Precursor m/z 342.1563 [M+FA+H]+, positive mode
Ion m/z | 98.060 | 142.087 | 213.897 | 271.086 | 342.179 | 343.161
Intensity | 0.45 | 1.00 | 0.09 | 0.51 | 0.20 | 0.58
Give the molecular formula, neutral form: C15H21NO5
Fragment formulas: 142.087 C7H12NO2+; 98.060 C5H8NO+
Please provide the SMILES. O=C(C1OCC2CCCC21)N1CC2COCC2(C(=O)O)C1
Instrument: Bruker timsTOF Pro 2
Energy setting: 20 eV
Collision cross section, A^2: 175.6
